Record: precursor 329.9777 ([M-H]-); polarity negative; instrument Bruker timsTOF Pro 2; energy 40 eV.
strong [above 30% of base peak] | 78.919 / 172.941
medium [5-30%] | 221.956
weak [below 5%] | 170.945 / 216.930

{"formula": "C12H11BrFNO4", "precursor_ion": "C12H10BrFNO4-", "fragments": "221.956 C9H5BrNO-, 172.941 C6H3BrF-, 78.919 Br-", "smiles": "c1cc(Br)cc(C(=O)N2CCOCC2C(=O)O)c1F", "name": "4-(5-bromo-2-fluorobenzoyl)morpholine-3-carboxylic acid"}
